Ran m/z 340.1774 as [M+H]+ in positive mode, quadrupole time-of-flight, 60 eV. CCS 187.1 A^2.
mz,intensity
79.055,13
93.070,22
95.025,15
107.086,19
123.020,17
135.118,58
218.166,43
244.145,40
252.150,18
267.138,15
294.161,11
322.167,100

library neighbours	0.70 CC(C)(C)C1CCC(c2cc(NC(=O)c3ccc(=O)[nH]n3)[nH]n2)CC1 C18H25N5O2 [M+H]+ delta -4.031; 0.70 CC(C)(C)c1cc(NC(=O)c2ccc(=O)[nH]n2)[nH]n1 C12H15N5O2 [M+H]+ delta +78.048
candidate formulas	C10H23ClFN9O (+0.9 ppm), C18H21N5O2 (+1.8 ppm), C11H26N5O5P (+8.8 ppm); 33 CHNOPSFCl formulas within 10 ppm
formula	C18H21N5O2
smiles	[nH]1nc(C(=O)Nc2cc(C34CC5CC(CC(C5)C3)C4)[nH]n2)ccc1=O
name	N-[5-(adamantan-1-yl)-1H-pyrazol-3-yl]-6-oxo-1,6-dihydropyridazine-3-carboxamide
